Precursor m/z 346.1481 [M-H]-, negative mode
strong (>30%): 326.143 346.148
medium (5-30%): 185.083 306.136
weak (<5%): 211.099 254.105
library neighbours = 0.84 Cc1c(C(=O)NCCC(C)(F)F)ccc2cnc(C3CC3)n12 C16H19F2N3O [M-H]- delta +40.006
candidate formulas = C19H25NO3S (-0.4 ppm), C17H19F2N5O (-1.1 ppm), C13H26N5O2PS (+2.6 ppm), C11H22ClN9O2 (-9.0 ppm); 51 CHNOPSFCl formulas within 10 ppm
formula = C17H19F2N5O
fragments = 326.143 C17H17FN5O-, 306.136 C17H16N5O-, 185.083 C10H9N4-
neutral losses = FH (hydrogen fluoride) to 326.143
smiles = C=CCC(F)(F)C(=O)N1CCN(c2cc(-c3cccnc3)[nH]n2)CC1
instrument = Bruker timsTOF Pro 2
collision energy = 20 eV
ccs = 186.2
